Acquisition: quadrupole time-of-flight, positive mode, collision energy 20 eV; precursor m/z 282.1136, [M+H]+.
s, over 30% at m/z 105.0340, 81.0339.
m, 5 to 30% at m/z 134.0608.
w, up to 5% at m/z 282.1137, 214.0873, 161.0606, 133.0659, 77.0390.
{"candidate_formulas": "C12H18F3NOS (+0.7 ppm), C17H15NO3 (+4.0 ppm), C8H20N5O2PS (-4.3 ppm), C12H15F4NO2 (+8.7 ppm); 26 CHNOPSFCl formulas within 10 ppm", "formula": "C17H15NO3", "fragments": "214.0873 C13H12NO2+, 161.0606 C10H9O2+, 134.0608 C8H8NO+, 105.0340 C7H5O+, 81.0339 C5H5O+", "diagnostic_ions": "105.0340 = benzoyl", "smiles": "O=C(c1ccccc1)N(Cc1ccco1)Cc1ccco1"}
